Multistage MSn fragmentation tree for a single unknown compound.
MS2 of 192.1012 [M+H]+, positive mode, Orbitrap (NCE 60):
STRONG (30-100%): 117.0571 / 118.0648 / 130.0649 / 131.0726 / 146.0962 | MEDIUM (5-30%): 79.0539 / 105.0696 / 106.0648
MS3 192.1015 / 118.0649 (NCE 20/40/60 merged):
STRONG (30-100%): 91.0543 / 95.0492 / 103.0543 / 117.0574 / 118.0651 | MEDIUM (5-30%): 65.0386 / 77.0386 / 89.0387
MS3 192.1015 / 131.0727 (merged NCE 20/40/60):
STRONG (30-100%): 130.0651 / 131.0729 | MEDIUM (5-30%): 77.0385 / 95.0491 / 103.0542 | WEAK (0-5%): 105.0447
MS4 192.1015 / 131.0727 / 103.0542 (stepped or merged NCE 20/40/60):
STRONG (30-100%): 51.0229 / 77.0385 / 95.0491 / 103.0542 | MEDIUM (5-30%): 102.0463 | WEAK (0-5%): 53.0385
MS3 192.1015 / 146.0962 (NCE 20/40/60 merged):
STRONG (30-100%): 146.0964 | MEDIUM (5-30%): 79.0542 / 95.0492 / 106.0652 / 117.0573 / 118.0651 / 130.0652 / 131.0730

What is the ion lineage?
C11H14NO2+, minus C3H6O2 gives C8H8N+
C11H14NO2+, minus C2H5O2 gives C9H9N+, minus CH2N gives C8H7+
C11H14NO2+, minus CH2O2 gives C10H12N+
1. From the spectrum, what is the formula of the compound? C11H13NO2
2. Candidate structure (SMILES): CC1CC(C(=O)O)c2ccccc2N1
3. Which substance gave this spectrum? 2-methyl-1,2,3,4-tetrahydroquinoline-4-carboxylic acid
